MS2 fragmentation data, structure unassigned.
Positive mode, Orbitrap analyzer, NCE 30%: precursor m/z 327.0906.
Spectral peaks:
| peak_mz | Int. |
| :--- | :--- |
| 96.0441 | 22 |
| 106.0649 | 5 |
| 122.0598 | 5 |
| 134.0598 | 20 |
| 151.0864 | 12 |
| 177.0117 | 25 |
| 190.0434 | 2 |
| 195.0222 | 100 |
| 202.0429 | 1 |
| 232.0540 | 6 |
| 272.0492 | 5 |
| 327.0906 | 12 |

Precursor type [M+H]+; M(neutral) = 327.0906 - 1.0073 = 326.0833 Da.
40 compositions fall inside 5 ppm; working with C16H14N4O2S (-1.3 ppm; RDBE 12).
Top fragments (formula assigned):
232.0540 C11H10N3OS+, loss of C5H5NO
177.0117 C8H5N2OS+, loss of C8H10N2O
151.0864 C8H11N2O+, loss of C8H4N2OS
134.0598 C8H8NO+, loss of C8H7N3OS
122.0598 C7H8NO+, loss of C9H7N3OS
106.0649 C7H8N+, loss of C9H7N3O2S
96.0441 C5H6NO+, loss of C11H9N3OS
Fragment-to-structure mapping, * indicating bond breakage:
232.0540 *C1CN(C(=O)c2cc(-c3cccs3)[nH]n2)C1
177.0117 *C(=O)c1cc(-c2cccs2)[nH]n1
151.0864 *N1CC(Oc2cccnc2)C1
134.0598 *CC(C*)Oc1cccnc1
We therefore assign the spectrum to O=C(c1cc(-c2cccs2)[nH]n1)N1CC(Oc2cccnc2)C1, a compound of formula C16H14N4O2S.
